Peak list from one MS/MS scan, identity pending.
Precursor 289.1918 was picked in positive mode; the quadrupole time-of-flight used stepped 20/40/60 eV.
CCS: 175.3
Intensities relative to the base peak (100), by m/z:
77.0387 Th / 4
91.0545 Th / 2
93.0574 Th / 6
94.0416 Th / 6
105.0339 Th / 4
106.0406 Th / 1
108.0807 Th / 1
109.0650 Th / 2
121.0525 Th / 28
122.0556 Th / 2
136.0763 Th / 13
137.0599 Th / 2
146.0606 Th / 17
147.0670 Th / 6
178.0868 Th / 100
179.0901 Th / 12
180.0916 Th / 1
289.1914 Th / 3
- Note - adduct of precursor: [M+H]+
- Give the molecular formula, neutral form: C17H24N2O2
- Compound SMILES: C1(NCc2ccc(OC)c(NC(C)=O)c2)CC2CCC1C2
- What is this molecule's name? N-{5-[({bicyclo[2.2.1]heptan-2-yl}amino)methyl]-2-methoxyphenyl}acetamide
